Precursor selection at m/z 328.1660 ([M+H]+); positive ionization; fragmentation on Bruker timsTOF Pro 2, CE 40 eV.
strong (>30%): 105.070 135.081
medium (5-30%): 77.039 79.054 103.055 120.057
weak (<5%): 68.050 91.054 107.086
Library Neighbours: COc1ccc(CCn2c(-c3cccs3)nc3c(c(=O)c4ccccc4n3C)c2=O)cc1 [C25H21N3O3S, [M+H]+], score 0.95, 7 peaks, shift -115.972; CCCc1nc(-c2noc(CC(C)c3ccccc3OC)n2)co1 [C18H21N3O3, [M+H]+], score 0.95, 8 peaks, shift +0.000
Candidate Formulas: C18H21N3O3 (+1.3 ppm), C15H25ClF3NO (+3.2 ppm), C13H30ClN3S2 (+5.4 ppm), C12H23F2N3O5 (-5.7 ppm), C14H27ClFNO4 (-7.8 ppm); 36 CHNOPSFCl formulas within 10 ppm
Formula: C18H21N3O3
Fragments: 135.081 C9H11O+; 120.057 C6H6N3+; 105.070 C8H9+; 103.055 C8H7+; 79.054 C6H7+; 77.039 C6H5+
Diagnostic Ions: 77.039 = phenyl
Rdbe: 10
Smiles: COc1ccccc1CCN(C)C(=O)c1cc(=O)[nH]c(C2CC2)n1
